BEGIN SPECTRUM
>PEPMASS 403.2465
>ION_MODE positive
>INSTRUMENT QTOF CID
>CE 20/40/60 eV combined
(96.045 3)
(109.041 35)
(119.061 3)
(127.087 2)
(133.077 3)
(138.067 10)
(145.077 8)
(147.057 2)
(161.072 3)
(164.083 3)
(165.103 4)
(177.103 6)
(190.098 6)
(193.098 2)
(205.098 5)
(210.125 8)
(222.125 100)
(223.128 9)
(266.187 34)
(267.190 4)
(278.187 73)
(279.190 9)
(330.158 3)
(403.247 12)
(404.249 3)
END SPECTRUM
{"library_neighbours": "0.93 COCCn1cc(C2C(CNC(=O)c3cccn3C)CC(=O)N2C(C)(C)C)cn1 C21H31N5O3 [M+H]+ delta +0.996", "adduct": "[M+H]+", "neutral_mass": "402.2379", "formula": "C20H30N6O3", "fragments": "278.187 C15H24N3O2+; 266.187 C14H24N3O2+; 222.125 C11H16N3O2+; 210.125 C10H16N3O2+; 190.098 C10H12N3O+; 145.077 C9H9N2+; 138.067 C6H8N3O+; 109.041 C5H5N2O+", "smiles": "COCCn1cc(C2C(CNC(=O)c3c[nH]c(C)n3)CC(=O)N2C(C)(C)C)cn1"}
